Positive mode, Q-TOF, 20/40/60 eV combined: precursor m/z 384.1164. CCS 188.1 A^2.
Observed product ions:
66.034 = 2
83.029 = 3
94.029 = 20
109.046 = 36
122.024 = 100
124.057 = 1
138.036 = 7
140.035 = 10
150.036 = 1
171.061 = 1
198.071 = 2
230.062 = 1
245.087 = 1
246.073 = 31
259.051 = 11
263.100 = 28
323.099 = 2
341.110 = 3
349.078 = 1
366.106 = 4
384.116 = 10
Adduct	[M+H]+
Precursor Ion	C20H16F2N3O3+
Formula	C20H15F2N3O3
Groups	amide, benzene ring, pyridine, aryl fluoride
Smiles	NC(=O)c1ccc(NC(=O)c2cccnc2OCc2ccccc2F)cc1F
